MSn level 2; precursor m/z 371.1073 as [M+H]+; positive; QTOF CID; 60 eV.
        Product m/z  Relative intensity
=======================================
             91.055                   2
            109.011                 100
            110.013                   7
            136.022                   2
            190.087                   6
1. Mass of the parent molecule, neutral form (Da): 370.0987
2. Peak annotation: 190.087 C11H12NO2+
3. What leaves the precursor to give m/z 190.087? C8H7NO2S
4. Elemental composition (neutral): C19H18N2O4S
5. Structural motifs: ester; aniline nitrogen; benzene ring; morpholine; thiophene
6. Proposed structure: O=C(OCc1coc(-c2cccs2)n1)c1ccc(N2CCOCC2)cc1
